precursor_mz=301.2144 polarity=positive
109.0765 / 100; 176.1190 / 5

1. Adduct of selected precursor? [M+H]+
2. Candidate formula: C16H24N6
3. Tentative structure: Cc1c(CN2CCCC2c2ccc(N(C)C)nn2)cnn1C
4. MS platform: Bruker timsTOF Pro 2
5. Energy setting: 40 eV
6. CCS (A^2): 171.8
